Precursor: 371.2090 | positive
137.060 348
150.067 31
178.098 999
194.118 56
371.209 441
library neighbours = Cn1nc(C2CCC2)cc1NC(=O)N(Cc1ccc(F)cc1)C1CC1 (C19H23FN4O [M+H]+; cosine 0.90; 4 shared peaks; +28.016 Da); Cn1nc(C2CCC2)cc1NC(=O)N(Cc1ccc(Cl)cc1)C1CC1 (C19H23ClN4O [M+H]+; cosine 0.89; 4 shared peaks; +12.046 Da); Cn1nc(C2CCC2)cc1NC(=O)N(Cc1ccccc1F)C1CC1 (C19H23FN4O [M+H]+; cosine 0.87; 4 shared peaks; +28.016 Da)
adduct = [M+H]+
neutral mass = 370.2005
formula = C20H26N4O3
fragments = 194.118 C11H16NO2+; 178.098 C9H12N3O+; 150.067 C7H8N3O+; 137.060 C8H9O2+
rdbe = 10
groups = phenol; methoxy; urea; benzene ring; pyrazole
smiles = C1(N(Cc2ccc(O)c(OC)c2)C(=O)Nc2cc(C3CCC3)nn2C)CC1
name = 3-(3-cyclobutyl-1-methyl-1H-pyrazol-5-yl)-1-cyclopropyl-1-[(4-hydroxy-3-methoxyphenyl)methyl]urea
instrument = Bruker timsTOF Pro 2
collision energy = 20 eV
ccs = 198.1
